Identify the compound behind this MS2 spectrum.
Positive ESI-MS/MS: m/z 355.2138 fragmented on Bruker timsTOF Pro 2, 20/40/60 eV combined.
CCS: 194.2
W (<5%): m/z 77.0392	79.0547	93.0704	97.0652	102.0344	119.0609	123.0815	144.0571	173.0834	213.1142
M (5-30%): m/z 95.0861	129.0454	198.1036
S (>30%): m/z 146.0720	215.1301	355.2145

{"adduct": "[M+H]+", "formula": "C20H26N4O2", "name": "3-(oxan-4-yl)-N-[3-(pyrrolidin-1-yl)quinoxalin-2-yl]propanamide", "smiles": "c1ccc2nc(N3CCCC3)c(NC(=O)CCC3CCOCC3)nc2c1"}
